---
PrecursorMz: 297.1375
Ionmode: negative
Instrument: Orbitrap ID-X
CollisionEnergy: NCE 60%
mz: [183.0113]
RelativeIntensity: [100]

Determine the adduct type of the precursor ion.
[M+Cl]-
Formulas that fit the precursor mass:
C15H22N2O2 (-0.1 ppm), C8H22N8S (-2.7 ppm), C12H23FN2O3 (-4.5 ppm); 4 CHNOPSFCl formulas within 5 ppm
Based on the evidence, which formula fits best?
C15H22N2O2
Proposed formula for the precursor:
C15H22ClN2O2-
